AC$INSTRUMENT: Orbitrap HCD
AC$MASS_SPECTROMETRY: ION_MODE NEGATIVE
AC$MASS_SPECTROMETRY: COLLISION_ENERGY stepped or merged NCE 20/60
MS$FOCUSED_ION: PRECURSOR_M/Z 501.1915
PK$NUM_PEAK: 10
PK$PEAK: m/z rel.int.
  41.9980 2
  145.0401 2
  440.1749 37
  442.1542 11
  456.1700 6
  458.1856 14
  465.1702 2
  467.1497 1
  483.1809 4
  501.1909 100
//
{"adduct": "[M-H]-", "fragments": "483.1809 C31H23N4O2-, 458.1856 C30H24N3O2-, 456.1700 C30H22N3O2-, 442.1542 C29H20N3O2-, 440.1749 C30H22N3O-", "neutral_losses": "H2O (water) to 483.1809; CHNO (isocyanic acid) to 458.1856; CH3NO (formamide (or NH3 + CO)) to 456.1700", "formula": "C31H26N4O3", "rdbe": "21", "groups": "amide, alcohol, benzene ring, indole, pyrimidine", "smiles": "Cc1c(-c2ccc(C(N)=O)c3[nH]c4cc(C(C)(C)O)ccc4c23)cccc1-n1cnc2ccccc2c1=O"}
